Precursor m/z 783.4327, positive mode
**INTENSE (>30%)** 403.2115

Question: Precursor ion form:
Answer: [2M+Na]+
Question: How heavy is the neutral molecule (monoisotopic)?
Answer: 380.2212
Question: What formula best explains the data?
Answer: C22H28N4O2
Question: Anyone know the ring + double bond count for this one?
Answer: 11
Question: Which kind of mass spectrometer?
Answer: Bruker timsTOF Pro 2
Question: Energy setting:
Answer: 40 eV
Question: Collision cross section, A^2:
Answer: 280.7
